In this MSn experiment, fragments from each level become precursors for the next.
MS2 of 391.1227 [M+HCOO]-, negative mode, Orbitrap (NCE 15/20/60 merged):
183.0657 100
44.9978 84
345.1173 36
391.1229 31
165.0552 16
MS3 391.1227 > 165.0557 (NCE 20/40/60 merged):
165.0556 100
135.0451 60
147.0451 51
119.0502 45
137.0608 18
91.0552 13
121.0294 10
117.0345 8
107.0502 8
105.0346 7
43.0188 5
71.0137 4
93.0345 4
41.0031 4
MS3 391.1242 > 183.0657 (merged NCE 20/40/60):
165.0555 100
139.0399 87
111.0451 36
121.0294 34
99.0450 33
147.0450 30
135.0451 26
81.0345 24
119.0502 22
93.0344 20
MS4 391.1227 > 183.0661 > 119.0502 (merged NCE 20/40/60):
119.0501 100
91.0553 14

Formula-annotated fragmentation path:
C16H23O11- -(C7H14O8)-> C9H9O3-
C16H23O11- -(C7H12O7)-> C9H11O4- -(CH4O3)-> C8H7O-
FORMULA: C15H22O9
NP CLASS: Terpenoids > Monoterpenoids > Iridoids monoterpenoids
SMILES: OCC1=CC(O)C2C=COC(OC3OC(CO)C(O)C(O)C3O)C12
NAME: Aucubin
REPORTED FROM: Veronica persica, Plantago lanceolata, Eucommia ulmoides, Aucuba japonica and 173 more
